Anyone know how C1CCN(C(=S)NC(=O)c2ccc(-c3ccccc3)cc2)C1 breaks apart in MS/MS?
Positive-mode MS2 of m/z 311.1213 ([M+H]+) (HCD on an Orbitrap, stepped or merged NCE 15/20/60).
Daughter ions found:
# MAJOR
114.0370 [C5H8NS+]
# MODERATE
55.0540 [C4H7+] / 71.9899 [C2H2NS+] / 152.0616 [C12H8+] / 153.0695 [C12H9+] / 181.0647 [C13H9O+] / 311.1214 [C18H19N2OS+]
# MINOR
72.0806 [C4H10N+]
